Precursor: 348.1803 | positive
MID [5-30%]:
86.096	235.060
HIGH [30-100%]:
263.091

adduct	[M+H]+
formula	C19H25NO5
fragments	263.091 C14H15O5+; 235.060 C12H11O5+; 86.096 C5H12N+
neutral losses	C5H11N (piperidine) to 263.091
groups	ester, phenol, methoxy, tertiary amine, benzene ring, piperidine, furan
smiles	CCOC(=O)c1c(C)oc2c(CN3CCCCC3)cc(OC)c(O)c12
instrument	Orbitrap ID-X
collision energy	15% (normalized)
